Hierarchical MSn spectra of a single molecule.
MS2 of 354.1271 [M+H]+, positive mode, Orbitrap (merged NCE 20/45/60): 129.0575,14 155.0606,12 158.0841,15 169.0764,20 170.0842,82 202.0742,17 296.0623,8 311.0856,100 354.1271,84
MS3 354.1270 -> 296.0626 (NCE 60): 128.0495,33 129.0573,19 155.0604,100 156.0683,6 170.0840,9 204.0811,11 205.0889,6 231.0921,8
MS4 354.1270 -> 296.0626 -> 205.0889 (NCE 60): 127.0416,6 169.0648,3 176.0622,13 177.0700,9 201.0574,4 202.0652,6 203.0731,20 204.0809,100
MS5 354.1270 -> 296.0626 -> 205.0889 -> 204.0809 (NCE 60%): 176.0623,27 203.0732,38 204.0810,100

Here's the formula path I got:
C19H20N3O2S+ -(C3H8N)-> C16H12N2O2S+
Molecular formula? C19H19N3O2S
Structure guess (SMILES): O=S(=O)(c1ccccc1)c1cnc2c(N3CCNCC3)cccc2c1
What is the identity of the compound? Intepirdine
